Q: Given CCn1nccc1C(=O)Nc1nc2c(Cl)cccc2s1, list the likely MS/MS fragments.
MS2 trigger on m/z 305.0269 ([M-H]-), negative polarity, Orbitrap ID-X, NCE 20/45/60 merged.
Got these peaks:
[57.975, 13]
[67.030, 24]
[68.050, 5]
[181.970, 3]
[182.978, 18]
[276.995, 7]
[305.027, 100]
